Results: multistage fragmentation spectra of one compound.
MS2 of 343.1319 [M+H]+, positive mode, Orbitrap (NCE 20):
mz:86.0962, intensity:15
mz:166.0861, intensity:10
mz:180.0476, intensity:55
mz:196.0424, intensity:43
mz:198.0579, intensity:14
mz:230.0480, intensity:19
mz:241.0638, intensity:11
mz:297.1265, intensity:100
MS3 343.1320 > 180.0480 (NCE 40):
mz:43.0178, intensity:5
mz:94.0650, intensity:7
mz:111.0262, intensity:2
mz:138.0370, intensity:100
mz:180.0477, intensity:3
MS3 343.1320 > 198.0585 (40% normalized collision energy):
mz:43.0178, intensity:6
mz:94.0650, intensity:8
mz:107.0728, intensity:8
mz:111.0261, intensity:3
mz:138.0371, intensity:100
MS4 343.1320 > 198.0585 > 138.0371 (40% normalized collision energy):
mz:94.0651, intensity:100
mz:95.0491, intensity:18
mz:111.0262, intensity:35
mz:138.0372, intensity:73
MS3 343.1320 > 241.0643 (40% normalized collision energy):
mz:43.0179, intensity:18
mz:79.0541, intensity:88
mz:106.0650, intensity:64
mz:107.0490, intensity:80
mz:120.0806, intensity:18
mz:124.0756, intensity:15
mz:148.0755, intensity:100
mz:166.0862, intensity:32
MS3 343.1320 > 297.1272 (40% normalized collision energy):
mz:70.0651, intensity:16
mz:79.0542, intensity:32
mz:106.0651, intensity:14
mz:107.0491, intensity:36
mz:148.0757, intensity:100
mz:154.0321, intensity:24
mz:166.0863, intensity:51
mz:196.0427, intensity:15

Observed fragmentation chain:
C15H23N2O5S+ -(C6H11NO3)-> C9H12NO2S+ -(C2H4O2)-> C7H8NS+
C15H23N2O5S+ -(C5H10O2)-> C10H13N2O3S+
C15H23N2O5S+ -(CH2O2)-> C14H21N2O3S+
Determine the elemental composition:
C15H22N2O5S
Give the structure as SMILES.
c1(S(=O)(=O)NC(CC(C)C)C(=O)O)ccc(C)c(NC(C)=O)c1
Library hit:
2-(3-acetamido-4-methylbenzenesulfonamido)-4-methylpentanoic acid
